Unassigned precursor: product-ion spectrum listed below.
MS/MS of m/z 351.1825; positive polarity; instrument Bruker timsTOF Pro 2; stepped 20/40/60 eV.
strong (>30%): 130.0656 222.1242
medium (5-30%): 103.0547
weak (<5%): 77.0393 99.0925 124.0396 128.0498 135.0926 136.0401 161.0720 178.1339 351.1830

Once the [M+H]+ adduct is accounted for, M = 351.1825 - 1.0073 = 350.1752 Da.
Elemental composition C20H22N4O2 (+2.7 ppm, RDBE 12), picked from 44 formulas within 10 ppm.
Breaking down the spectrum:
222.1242 C11H16N3O2+, loss of C9H7N
130.0656 C9H8N+, loss of C11H15N3O2
99.0925 C5H11N2+, loss of C15H12N2O2
Product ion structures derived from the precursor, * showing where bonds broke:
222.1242 *N1CCN(Cc2ncccc2C(=O)O)CC1
130.0656 *Cc1cc2ccccc2[nH]1
Annotated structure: 2-({4-[(1H-indol-2-yl)methyl]piperazin-1-yl}methyl)pyridine-3-carboxylic acid (C20H22N4O2), O=C(O)c1cccnc1CN1CCN(Cc2cc3ccccc3[nH]2)CC1
